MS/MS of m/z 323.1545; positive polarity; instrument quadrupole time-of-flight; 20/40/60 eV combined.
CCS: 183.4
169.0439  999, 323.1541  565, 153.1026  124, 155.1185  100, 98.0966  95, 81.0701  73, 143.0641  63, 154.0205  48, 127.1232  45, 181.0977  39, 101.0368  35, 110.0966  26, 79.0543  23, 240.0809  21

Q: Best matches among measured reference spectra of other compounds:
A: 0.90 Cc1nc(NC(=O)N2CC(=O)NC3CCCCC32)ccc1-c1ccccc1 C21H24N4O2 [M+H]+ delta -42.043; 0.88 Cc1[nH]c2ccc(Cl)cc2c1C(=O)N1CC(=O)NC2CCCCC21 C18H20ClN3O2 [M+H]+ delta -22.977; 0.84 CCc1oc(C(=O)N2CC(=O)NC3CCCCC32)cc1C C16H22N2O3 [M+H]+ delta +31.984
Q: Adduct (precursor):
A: [M+H]+
Q: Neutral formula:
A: C15H22N4O2S
Q: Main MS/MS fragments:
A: 169.0439 C7H9N2OS+; 155.1185 C8H15N2O+; 154.0205 C6H6N2OS+; 153.1026 C8H13N2O+; 143.0641 C6H11N2S+; 127.1232 C7H15N2+; 98.0966 C6H12N+; 81.0701 C6H9+
Q: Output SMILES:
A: CCc1nc(NC(=O)N2CC(=O)NC3CCCCC32)sc1C
Q: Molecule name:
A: N-(4-ethyl-5-methyl-1,3-thiazol-2-yl)-3-oxo-decahydroquinoxaline-1-carboxamide
